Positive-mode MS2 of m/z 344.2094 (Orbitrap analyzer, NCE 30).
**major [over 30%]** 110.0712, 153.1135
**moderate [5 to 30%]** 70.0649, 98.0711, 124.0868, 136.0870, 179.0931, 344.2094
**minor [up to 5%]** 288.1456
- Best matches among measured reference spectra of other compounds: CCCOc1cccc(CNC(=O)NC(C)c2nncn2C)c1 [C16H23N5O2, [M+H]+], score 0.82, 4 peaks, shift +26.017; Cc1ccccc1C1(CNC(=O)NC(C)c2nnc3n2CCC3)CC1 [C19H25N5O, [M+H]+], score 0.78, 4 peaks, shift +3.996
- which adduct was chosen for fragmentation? [M+H]+
- Monoisotopic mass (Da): 343.2008
- Formulas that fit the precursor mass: C16H30N3O3P (-1.0 ppm), C18H25N5O2 (+3.8 ppm), C14H31ClFN3O3 (-4.9 ppm); 13 CHNOPSFCl formulas within 5 ppm
- Molecular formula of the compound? C18H25N5O2
- Assign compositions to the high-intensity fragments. 179.0931 C8H11N4O+, 153.1135 C7H13N4+, 136.0870 C7H10N3+, 124.0868 C6H10N3+, 110.0712 C5H8N3+, 98.0711 C4H8N3+, 70.0649 C4H8N+
- Annotated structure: CCC(C)Oc1ccc(NC(=O)N2CCCn3nc(N)cc3C2)cc1
